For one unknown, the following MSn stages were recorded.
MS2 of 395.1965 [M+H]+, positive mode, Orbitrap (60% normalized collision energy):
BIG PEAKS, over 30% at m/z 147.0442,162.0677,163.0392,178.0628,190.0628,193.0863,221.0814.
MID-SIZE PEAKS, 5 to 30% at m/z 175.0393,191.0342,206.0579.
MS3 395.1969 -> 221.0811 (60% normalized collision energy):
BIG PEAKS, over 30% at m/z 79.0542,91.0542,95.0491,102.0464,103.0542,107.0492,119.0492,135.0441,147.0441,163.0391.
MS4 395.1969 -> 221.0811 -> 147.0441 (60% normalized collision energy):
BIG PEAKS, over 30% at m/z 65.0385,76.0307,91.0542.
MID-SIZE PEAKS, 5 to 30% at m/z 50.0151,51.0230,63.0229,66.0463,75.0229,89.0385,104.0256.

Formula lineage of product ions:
C23H27N2O4+ -(C11H14N2)-> C12H13O4+ -(C3H6O2)-> C9H7O2+
Formula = C23H26N2O4
Smiles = COc1cc(C=CC(=O)NCCn2c(C)cc3ccccc32)cc(OC)c1OC
Name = TG4-155
